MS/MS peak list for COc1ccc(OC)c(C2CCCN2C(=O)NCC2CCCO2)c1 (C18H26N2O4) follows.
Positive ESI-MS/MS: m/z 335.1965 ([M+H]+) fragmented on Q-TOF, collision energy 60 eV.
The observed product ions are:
[77.0399]=22 [C6H5+]
[85.0658]=19 [C5H9O+]
[91.0554]=53 [C7H7+]
[121.0657]=100 [C8H9O+]
[133.0657]=19 [C9H9O+]
[137.0605]=22 [C8H9O2+]
[145.0654]=34 [C10H9O+]
[159.0815]=15 [C11H11O+]
[160.0883]=21 [C11H12O+]
[161.0606]=64 [C10H9O2+]
[175.0756]=15 [C11H11O2+]
[176.0796]=34
